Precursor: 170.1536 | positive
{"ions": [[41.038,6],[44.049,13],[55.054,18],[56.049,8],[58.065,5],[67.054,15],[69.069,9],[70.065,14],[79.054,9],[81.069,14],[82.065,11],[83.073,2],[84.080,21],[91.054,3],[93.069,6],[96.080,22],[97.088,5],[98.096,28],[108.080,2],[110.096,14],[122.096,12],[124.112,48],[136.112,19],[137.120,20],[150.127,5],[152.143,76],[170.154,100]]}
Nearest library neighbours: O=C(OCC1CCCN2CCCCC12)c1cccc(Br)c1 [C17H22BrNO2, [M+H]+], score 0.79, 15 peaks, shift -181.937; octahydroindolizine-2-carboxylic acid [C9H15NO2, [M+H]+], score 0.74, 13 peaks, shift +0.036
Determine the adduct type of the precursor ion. [M+H]+
State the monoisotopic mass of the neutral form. 169.1467
Which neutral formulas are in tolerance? C10H19NO (-2.0 ppm)
Which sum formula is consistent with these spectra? C10H19NO
Can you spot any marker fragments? 84.080 = tetrahydropyridinium (piperidine type)
What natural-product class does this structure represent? Alkaloids > Lysine alkaloids > Quinolizidine alkaloids
Give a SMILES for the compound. OCC1CCCN2CCCCC12
Name: Lupinine
Which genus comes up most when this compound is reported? Lupinus
Instrument: Orbitrap ID-X
Energy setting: NCE 60
